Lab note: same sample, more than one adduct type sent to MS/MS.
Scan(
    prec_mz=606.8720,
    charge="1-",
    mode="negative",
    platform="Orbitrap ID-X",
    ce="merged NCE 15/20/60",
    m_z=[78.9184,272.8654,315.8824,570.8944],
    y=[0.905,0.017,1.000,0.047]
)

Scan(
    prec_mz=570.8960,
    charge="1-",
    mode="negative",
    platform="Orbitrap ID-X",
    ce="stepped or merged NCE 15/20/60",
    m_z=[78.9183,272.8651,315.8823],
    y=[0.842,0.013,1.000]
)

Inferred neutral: 571.9026 from 606.8720 as [M+Cl]-; 571.9033 from 570.8960 as [M-H]-
Formula	C16H8Br2F6N6O
Fragments	from the [M-H]- precursor, 78.9183 Br-
Class	Azoles / Tetrazoles
Smiles	O=C(Nc1cc(C(F)(F)F)cc(C(F)(F)F)c1)Nc1c(Br)cc(Br)cc1-c1nn[nH]n1
